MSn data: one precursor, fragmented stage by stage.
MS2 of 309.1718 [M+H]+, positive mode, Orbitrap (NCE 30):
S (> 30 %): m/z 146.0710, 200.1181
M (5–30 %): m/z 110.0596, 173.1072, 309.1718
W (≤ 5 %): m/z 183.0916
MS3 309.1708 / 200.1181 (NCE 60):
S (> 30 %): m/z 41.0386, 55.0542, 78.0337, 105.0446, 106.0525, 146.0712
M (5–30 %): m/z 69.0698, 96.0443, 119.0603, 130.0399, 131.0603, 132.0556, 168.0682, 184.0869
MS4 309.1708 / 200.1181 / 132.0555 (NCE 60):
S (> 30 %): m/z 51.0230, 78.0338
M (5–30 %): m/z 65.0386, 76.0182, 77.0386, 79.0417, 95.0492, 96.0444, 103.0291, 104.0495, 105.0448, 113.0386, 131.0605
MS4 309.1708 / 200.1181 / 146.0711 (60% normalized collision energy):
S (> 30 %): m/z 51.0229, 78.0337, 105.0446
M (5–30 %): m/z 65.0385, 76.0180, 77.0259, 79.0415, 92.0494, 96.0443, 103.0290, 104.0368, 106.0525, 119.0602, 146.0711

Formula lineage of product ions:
C18H21N4O+, minus C6H7NO gives C12H14N3+, minus C5H8 gives C7H6N3+
C18H21N4O+, minus C6H7NO gives C12H14N3+, minus C4H6 gives C8H8N3+
1. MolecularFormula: C18H20N4O
2. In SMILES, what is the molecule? Cc1cc(OCC2CCCN(c3cccnc3C#N)C2)ccn1
